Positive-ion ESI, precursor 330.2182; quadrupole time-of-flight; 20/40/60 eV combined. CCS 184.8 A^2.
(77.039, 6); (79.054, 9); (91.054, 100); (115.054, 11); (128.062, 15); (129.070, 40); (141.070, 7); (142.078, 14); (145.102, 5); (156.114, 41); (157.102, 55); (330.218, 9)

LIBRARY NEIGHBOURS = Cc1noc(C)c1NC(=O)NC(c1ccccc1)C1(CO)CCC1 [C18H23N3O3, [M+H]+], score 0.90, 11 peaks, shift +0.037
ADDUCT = [M+H]+
CANDIDATE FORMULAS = C16H28FN3O3 (-1.7 ppm), C19H27N3O2 (+1.8 ppm), C17H32NO3P (-3.2 ppm); 20 CHNOPSFCl formulas within 10 ppm
FORMULA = C19H27N3O2
FRAGMENTS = 157.102 C12H13+; 156.114 C7H14N3O+; 142.078 C11H10+; 129.070 C10H9+; 128.062 C10H8+; 115.054 C9H7+; 91.054 C7H7+; 79.054 C6H7+
DIAGNOSTIC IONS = 91.054 = benzyl/tropylium, 77.039 = phenyl
SMILES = CC(C)(C)c1nc(CNC(c2ccccc2)C2(CO)CCC2)no1
